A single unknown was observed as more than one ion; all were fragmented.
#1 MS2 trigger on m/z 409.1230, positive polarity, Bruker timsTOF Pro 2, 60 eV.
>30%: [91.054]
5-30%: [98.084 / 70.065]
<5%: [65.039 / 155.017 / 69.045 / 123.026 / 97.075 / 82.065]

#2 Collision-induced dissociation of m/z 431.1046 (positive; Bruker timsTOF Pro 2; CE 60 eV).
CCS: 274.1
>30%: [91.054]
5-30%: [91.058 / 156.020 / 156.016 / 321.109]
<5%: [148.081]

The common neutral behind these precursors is 408.1157 from 409.1230 as [M+H]+, 408.1154 from 431.1046 as [M+Na]+.
Formula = C19H24N2O4S2
Fragments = from the [M+H]+ precursor, 155.017 C7H7O2S+; 98.084 C5H10N2+; 91.054 C7H7+; 70.065 C4H8N+; 65.039 C5H5+
Smiles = Cc1ccc(S(=O)(=O)N2CCCN(S(=O)(=O)c3ccc(C)cc3)CC2)cc1
